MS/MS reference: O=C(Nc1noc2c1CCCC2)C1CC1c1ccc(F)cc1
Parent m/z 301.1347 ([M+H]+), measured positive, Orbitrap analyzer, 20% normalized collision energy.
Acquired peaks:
[163.0554 100, 139.0866 98, 301.1349 74, 135.0604 20, 109.0448 8, 180.0820 7, 218.0975 7, 256.1132 6, 122.0600 5, 140.0706 4, 112.0756 4, 175.0923 3, 182.0977 3, 111.0916 2, 283.1237 2]
